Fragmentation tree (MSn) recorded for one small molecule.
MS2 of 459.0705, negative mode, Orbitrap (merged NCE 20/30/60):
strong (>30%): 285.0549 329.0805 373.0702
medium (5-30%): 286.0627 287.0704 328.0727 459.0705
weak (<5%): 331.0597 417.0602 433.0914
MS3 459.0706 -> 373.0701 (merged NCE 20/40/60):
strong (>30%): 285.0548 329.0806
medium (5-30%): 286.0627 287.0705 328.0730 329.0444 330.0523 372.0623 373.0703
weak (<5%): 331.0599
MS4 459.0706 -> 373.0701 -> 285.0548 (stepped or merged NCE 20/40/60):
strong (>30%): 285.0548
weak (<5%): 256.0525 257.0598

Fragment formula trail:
C25H15O9- -(C3H2O3)-> C22H13O6-
What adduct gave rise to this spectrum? [M-H]-. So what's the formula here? C25H16O9. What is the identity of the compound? 6-Carboxyfluorescein diacetate. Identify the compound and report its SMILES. CC(=O)Oc1ccc2c(c1)Oc1cc(OC(C)=O)ccc1C21OC(=O)c2ccc(C(=O)O)cc21.
